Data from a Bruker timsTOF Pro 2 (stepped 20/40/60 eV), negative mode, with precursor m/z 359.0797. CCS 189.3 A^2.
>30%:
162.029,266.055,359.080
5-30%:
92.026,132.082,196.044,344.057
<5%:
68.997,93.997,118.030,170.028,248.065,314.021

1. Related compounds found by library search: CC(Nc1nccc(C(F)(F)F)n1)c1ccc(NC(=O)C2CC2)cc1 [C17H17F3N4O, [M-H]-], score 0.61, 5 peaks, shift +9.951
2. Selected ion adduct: [M-H]-
3. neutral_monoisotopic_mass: 360.0868
4. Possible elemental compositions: C12H9F5N8 (-0.2 ppm), C14H15F3N4O2S (+0.5 ppm), C11H16F4N4O3S (-2.6 ppm), C12H23ClFN2O3PS (+8.4 ppm), C17H17F4O2P (-9.0 ppm); 125 CHNOPSFCl formulas within 10 ppm
5. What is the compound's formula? C14H15F3N4O2S
6. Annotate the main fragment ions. 344.057 C13H11F3N4O2S-, 196.044 C9H10NO2S-, 162.029 C5H3F3N3-, 93.997 CH4NO2S-, 92.026 C4H2N3-
7. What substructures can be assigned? sulfonamide, benzene ring, pyrimidine, trifluoromethyl
8. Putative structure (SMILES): CNS(=O)(=O)c1ccc(C(C)Nc2nccc(C(F)(F)F)n2)cc1
